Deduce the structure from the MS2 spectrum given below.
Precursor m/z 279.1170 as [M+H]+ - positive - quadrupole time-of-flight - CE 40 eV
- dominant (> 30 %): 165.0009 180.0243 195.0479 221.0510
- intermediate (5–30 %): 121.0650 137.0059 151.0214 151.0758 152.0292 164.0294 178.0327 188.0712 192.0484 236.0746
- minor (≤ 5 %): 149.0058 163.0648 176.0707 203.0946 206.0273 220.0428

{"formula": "C14H18N2O2S", "smiles": "CNCCc1nc(-c2ccc(OC)cc2OC)cs1"}
